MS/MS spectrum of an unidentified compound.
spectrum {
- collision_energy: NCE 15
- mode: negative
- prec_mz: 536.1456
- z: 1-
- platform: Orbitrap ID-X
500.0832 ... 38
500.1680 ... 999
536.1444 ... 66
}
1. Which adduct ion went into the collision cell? [M+Cl]-
2. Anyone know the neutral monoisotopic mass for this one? 501.1776
3. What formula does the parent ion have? C28H22ClF3N5O-
4. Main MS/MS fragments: 500.1680 C28H21F3N5O-
5. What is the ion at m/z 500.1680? C28H21F3N5O-
6. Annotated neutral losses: ClH (hydrogen chloride) to 500.1680
7. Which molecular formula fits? C28H22F3N5O
8. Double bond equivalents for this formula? 19
9. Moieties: amide; benzene ring; pyrazole; trifluoromethyl
10. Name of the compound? FGFR1/DDR2 inhibitor 1
11. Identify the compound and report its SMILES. Cc1ccc(C(=O)Nc2cccc(C(F)(F)F)c2)cc1-c1ccc2c(-c3cnn(C4CC4)c3)n[nH]c2c1
